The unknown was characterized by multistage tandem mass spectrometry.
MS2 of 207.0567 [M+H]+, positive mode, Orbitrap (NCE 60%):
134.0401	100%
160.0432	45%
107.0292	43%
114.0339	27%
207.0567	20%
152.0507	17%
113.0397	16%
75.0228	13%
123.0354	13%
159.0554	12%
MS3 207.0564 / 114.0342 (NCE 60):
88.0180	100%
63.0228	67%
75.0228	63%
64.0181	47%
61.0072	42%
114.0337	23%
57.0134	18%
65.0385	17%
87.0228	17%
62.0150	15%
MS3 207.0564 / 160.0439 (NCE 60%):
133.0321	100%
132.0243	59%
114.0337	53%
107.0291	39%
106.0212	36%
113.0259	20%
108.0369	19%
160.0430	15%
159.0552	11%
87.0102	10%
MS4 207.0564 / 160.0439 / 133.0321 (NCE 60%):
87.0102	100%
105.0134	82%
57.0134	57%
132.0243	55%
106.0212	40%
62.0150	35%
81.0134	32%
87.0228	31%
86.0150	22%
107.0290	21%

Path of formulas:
C10H8FN2O2+, minus CH3O2 gives C9H5FN2+, minus CHN gives C8H4FN+
Molecular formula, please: C10H7FN2O2. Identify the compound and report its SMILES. O=C(O)c1ccn(-c2ccccc2F)n1.
